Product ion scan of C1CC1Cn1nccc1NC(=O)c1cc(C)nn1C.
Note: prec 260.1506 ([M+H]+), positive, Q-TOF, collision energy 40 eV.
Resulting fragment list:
82.0407: 5 C3H4N3+; 94.0411: 2 C4H4N3+; 97.0768: 51 C5H9N2+; 109.0767: 16 C6H9N2+; 110.0357: 32 C4H4N3O+; 110.0841: 2 C6H10N2+; 122.0360: 13 C5H4N3O+; 123.0561: 100 C6H7N2O+; 149.1080: 4; 151.1246: 2; 159.0927: 3; 164.0836: 7 C8H10N3O+; 188.0939: 47 C9H10N5+
Collision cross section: 165.3
